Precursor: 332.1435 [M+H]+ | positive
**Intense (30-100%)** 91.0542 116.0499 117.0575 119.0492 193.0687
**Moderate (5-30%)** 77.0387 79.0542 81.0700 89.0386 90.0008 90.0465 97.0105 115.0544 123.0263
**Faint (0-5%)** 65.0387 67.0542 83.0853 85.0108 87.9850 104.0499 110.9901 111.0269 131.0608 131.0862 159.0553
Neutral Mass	331.1354
Candidate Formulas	C17H21N3O2S (+2.3 ppm), C22H18FNO (-3.1 ppm), C13H27ClFNO3S (-6.6 ppm), C14H25N3O2S2 (-7.8 ppm); 55 CHNOPSFCl formulas within 10 ppm
Formula	C17H21N3O2S
Rdbe	9
Smiles	Cc1ccccc1-c1nnc(SCC(=O)NC2CCCCC2)o1
Instrument	Bruker timsTOF Pro 2
Collision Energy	60 eV
Ccs	187.0
